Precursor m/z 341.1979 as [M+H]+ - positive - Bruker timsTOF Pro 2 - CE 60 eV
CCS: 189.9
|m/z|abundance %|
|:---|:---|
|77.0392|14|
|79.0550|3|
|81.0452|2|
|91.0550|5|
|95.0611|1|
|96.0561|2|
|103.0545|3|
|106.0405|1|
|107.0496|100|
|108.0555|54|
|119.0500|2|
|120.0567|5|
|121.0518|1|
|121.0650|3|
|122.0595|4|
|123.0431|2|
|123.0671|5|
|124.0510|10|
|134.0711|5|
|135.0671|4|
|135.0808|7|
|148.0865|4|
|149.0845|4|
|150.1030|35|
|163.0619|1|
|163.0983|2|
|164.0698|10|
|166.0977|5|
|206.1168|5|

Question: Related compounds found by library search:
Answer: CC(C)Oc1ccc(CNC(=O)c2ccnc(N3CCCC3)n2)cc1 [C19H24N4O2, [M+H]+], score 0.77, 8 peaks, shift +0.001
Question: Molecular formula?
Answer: C19H24N4O2
Question: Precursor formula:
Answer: C19H25N4O2+
Question: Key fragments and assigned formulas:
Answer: 135.0808 C9H11O+, 123.0671 C5H7N4+, 107.0496 C7H7O+, 91.0550 C7H7+, 77.0392 C6H5+
Question: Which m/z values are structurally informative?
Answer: 107.0496 = hydroxybenzyl, 91.0550 = benzyl/tropylium, 77.0392 = phenyl
Question: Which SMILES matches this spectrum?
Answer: CCOc1ccc(CCc2nc(-c3cn(C)nc3C(C)C)no2)cc1
Question: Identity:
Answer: 5-[2-(4-ethoxyphenyl)ethyl]-3-[1-methyl-3-(propan-2-yl)-1H-pyrazol-4-yl]-1,2,4-oxadiazole
